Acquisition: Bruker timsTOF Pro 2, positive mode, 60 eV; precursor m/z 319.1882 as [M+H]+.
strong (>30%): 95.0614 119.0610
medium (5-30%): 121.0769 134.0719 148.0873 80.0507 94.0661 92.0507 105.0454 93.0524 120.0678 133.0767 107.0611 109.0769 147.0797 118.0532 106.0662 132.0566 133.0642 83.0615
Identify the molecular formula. C15H22N6O2. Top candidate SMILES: CCCc1nc(CNC2CC(=O)N(C)C2c2ccnn2C)no1.
